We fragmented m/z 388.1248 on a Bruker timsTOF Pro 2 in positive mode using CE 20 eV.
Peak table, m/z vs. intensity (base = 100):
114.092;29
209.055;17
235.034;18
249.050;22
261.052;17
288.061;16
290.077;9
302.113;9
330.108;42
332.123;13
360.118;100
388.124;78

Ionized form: [M+H]+. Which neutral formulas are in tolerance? C18H18FN5O2S (+2.6 ppm), C11H26N5O4PS2 (+2.9 ppm), C11H21ClF2N7O2P (+6.3 ppm); 128 CHNOPSFCl formulas within 10 ppm. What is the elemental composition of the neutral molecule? C18H18FN5O2S. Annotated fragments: 235.034 C11H8FN2OS+; 209.055 C10H10FN2S+. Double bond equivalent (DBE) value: 12. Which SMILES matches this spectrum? Cc1sc(NC(=O)c2cn(CC3(C)COC3)nn2)nc1-c1ccc(F)cc1.
